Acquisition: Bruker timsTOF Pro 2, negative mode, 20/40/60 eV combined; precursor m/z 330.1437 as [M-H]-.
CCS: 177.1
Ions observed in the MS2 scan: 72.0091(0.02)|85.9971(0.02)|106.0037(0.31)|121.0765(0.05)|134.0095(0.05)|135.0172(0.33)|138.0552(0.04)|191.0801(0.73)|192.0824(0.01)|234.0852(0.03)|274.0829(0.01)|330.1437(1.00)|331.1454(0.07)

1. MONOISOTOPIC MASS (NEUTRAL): 331.1508
2. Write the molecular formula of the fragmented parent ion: C15H19F3N3O2-
3. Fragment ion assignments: 191.0801 C8H10F3N2-, 135.0172 C4H2F3N2-, 134.0095 C4HF3N2-
4. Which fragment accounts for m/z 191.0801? C8H10F3N2-
5. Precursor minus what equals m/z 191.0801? C7H9NO2
6. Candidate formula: C15H20F3N3O2
7. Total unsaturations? 6
8. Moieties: amide, alcohol, pyrazole, trifluoromethyl
9. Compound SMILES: CC(C)(C)n1ncc(C(=O)NC2C=CC(CO)C2)c1C(F)(F)F
